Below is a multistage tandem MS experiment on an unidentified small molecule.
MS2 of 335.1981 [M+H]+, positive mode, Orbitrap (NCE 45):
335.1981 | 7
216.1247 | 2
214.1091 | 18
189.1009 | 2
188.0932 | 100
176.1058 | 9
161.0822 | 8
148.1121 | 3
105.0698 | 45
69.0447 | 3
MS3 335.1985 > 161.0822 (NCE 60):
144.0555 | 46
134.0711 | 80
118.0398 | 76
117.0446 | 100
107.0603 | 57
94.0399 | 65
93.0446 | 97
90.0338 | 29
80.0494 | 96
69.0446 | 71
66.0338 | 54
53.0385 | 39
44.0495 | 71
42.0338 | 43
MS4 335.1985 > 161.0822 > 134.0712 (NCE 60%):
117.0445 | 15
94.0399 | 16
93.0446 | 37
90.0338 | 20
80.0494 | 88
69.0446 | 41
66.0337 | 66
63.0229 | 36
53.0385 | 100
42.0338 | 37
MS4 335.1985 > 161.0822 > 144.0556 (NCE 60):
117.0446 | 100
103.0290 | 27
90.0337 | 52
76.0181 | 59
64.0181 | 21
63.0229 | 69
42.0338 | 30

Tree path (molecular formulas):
C19H23N6+ -(C11H14N2)-> C8H9N4+ -(CHN)-> C7H8N3+
C19H23N6+ -(C11H14N2)-> C8H9N4+ -(H3N)-> C8H6N3+
Formula	C19H22N6
Smiles	c1ccc(CCN2CCN(c3cc(-n4ccnc4)ncn3)CC2)cc1
